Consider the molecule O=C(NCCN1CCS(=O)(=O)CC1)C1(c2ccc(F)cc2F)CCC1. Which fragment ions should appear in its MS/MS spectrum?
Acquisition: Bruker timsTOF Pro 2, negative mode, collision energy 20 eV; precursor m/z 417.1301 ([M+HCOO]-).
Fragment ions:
{"data": [[105.0013, 5, "C3H5O2S-"], [190.0682, 12], [216.0829, 4, "C13H11FNO-"], [259.1253, 5, "C15H16FN2O-"], [351.1183, 100, "C17H20FN2O3S-"], [371.1252, 6, "C17H21F2N2O3S-"], [417.1313, 4]]}
